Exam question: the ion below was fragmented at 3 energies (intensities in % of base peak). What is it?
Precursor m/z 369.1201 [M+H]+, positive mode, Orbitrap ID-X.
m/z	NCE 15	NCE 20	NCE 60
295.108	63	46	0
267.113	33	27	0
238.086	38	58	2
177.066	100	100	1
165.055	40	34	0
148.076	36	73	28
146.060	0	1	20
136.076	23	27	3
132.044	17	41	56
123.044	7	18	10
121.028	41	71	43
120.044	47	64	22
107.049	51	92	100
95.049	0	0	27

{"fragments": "165.055 C9H9O3+, 148.076 C9H10NO+, 146.060 C9H8NO+, 136.076 C8H10NO+, 132.044 C8H6NO+, 107.049 C7H7O+, 95.049 C6H7O+", "formula": "C18H16N4O5", "smiles": "O=C(Cn1nnc2ccccc2c1=O)NC(Cc1ccc(O)cc1)C(=O)O"}
